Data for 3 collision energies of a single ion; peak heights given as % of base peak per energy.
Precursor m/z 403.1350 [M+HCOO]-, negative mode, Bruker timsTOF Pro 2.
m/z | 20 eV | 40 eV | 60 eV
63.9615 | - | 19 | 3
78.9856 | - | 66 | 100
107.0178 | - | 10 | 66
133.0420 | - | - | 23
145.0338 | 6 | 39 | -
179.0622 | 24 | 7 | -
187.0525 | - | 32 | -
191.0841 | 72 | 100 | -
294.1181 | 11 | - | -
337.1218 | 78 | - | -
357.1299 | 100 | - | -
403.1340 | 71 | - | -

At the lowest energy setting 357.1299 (C16H22FN2O4S-) is the base peak; at the highest, 78.9856 (CH3O2S-) is.
formula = C16H23FN2O4S
smiles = COc1cccc(F)c1C(C)NC(=O)NC1CCC(C)S(=O)(=O)C1
